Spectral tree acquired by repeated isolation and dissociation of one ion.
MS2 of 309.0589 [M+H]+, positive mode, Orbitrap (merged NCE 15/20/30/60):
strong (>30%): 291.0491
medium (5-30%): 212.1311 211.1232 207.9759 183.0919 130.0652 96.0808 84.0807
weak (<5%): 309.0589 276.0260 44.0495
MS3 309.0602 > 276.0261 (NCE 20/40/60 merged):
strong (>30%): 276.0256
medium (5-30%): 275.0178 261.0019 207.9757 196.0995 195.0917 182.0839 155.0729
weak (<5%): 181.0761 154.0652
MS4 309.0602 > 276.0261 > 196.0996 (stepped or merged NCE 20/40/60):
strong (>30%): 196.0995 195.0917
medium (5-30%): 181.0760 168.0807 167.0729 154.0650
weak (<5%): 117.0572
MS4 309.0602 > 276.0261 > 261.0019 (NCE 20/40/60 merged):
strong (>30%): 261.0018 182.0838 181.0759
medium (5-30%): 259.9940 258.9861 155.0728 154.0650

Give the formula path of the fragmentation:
C14H18BrN2O+ -(CH5O)-> C13H13BrN2+ -(BrH)-> C13H12N2+
C14H18BrN2O+ -(CH5O)-> C13H13BrN2+ -(CH3)-> C12H10BrN2+
Formula	C14H17BrN2O
Smiles	CN1CCCC1C(O)c1c[nH]c2ccc(Br)cc12
